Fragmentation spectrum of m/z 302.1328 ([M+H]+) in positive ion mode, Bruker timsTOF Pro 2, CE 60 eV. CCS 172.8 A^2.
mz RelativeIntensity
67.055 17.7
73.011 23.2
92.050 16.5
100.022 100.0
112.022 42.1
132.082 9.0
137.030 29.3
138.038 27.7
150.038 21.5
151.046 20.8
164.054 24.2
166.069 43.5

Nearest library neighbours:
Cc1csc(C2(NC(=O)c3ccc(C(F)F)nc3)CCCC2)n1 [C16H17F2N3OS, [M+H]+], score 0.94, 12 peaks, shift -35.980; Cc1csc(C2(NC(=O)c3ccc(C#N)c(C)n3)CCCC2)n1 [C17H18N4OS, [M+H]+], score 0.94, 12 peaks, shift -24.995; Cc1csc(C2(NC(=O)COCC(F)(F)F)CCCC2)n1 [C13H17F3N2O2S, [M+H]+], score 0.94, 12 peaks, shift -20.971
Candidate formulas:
C16H19N3OS (+2.1 ppm), C15H24ClNOS (-4.0 ppm), C11H19F4N3S (+6.4 ppm); 34 CHNOPSFCl formulas within 10 ppm
What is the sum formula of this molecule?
C16H19N3OS
Assigned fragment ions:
166.069 C9H12NS+, 112.022 C5H6NS+, 100.022 C4H6NS+
Structure, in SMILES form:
C1(NC(=O)c2cncc(C)c2)(c2nc(C)cs2)CCCC1
